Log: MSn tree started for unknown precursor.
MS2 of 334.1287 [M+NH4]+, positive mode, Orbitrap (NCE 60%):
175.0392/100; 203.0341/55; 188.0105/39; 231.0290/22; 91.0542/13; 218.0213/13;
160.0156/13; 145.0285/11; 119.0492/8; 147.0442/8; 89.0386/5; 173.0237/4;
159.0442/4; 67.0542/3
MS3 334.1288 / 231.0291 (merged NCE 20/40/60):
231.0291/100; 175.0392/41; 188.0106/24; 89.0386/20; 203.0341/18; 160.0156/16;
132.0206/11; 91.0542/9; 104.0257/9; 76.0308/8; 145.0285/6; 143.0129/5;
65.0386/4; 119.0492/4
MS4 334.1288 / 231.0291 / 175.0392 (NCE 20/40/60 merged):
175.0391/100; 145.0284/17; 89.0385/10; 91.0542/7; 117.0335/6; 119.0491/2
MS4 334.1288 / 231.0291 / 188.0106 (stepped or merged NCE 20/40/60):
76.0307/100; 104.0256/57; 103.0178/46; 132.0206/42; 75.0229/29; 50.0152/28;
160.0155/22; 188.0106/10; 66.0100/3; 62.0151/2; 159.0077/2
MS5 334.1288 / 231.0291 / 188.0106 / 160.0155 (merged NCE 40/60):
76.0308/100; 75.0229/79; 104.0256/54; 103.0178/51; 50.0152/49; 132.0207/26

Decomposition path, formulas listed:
C17H20NO6+, minus C5H13NO gives C12H7O5+, minus C2O2 gives C10H7O3+
C17H20NO6+, minus C5H13NO gives C12H7O5+, minus C2H3O gives C10H4O4+, minus CO gives C9H4O3+
formula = C17H16O6
class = Coumarins and derivatives / Furanocoumarins
np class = Shikimates and Phenylpropanoids / Coumarins
smiles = C=C(C)C(O)COc1c2ccoc2c(OC)c2oc(=O)ccc12
name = Apaensin
reported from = Angelica dahurica
